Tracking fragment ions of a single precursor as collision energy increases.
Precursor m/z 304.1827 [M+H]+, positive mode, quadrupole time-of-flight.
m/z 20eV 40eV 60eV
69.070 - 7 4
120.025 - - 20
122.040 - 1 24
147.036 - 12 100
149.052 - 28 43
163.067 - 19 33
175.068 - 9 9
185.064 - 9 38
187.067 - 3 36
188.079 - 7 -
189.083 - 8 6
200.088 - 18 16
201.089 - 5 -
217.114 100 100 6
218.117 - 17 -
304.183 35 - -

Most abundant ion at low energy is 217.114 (C13H14FN2+); at high energy it is 147.036 (C8H4FN2+).
Q: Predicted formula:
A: C17H22FN3O
Q: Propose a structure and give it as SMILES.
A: C1CC(CN2CCOCC2)CCN1c1ccc(F)cc1C#N
